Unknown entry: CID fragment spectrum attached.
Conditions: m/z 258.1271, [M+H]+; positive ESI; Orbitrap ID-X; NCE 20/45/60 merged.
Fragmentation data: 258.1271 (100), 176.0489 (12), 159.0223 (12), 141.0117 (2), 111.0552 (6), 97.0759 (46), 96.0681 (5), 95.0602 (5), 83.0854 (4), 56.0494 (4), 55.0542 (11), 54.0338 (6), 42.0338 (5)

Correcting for [M+H]+, the parent compound comes out at 258.1271 - 1.0073 = 257.1198 Da.
Accurate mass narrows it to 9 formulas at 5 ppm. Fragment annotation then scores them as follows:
C11H19N3O2S +0.1 ppm, 100%
C9H13F2N7 -0.9 ppm, 93%
C11H16F5N -1.8 ppm, 36%
C19H15N -2.4 ppm, 26%
C6H20ClN7S +3.4 ppm, 20%
In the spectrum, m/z 141.0117 is attributed to C5H5N2OS+ from C11H19N3O2S, which C9H13F2N7 cannot reproduce.
The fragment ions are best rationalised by C11H19N3O2S (delta +0.1 ppm, RDBE 4).
Here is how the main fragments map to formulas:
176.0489 C5H10N3O2S+, loss of C6H10
159.0223 C5H7N2O2S+, loss of C6H13N
97.0759 C5H9N2+, loss of C6H11NO2S
96.0681 C5H8N2+, loss of C6H12NO2S
95.0602 C5H7N2+, loss of C6H13NO2S
56.0494 C3H6N+, loss of C8H14N2O2S
55.0542 C4H7+, loss of C7H13N3O2S
54.0338 C3H4N+, loss of C8H16N2O2S
42.0338 C2H4N+, loss of C9H16N2O2S
Fragment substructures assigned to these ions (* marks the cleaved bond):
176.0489 *NS(=O)(=O)c1c(C)n[nH]c1C
159.0223 *S(=O)(=O)c1c(C)n[nH]c1C
97.0759 *c1c(C)n[nH]c1C
96.0681 *c1c(C)n[nH]c1C
It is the C11H19N3O2S compound drawn as Cc1n[nH]c(C)c1S(=O)(=O)NCC1CCCC1.
